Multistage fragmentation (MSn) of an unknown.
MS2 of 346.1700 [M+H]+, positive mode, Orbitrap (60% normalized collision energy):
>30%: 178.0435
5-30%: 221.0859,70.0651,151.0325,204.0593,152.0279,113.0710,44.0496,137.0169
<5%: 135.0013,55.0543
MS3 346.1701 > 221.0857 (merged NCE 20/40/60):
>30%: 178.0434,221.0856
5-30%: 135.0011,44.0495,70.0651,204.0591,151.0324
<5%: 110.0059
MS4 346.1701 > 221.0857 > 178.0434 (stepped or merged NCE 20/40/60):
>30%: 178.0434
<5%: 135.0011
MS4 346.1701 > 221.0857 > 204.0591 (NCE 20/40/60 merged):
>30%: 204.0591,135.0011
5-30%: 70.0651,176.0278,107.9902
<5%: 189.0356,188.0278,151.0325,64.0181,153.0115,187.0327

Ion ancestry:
C17H24N5OS+ -(C7H11NO)-> C10H13N4S+ -(C2H5N)-> C8H8N3S+
C17H24N5OS+ -(C7H11NO)-> C10H13N4S+ -(H3N)-> C10H10N3S+
{"formula": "C17H23N5OS", "name": "N-cyclohexyl-4-{thieno[2,3-d]pyrimidin-4-yl}piperazine-1-carboxamide", "smiles": "O=C(NC1CCCCC1)N1CCN(c2ncnc3sccc23)CC1"}
